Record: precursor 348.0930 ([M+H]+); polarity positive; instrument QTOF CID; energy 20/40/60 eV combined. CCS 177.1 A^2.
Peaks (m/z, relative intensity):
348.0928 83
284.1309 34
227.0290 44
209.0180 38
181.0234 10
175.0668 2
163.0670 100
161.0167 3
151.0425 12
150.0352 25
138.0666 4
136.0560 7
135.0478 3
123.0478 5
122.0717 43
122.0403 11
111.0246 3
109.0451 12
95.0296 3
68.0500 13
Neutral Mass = 347.0852
Precursor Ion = C15H15FN5O2S+
Fragments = 227.0290 C9H8FN2O2S+, 163.0670 C9H8FN2+, 122.0717 C6H8N3+
Diagnostic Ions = 109.0451 = fluorobenzyl
Formula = C15H14FN5O2S
Rdbe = 11
Groups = benzene ring, imidazole, aryl fluoride
Smiles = O=S(=O)(Cc1nc(C2CC2)n[nH]1)c1nccn1-c1cccc(F)c1
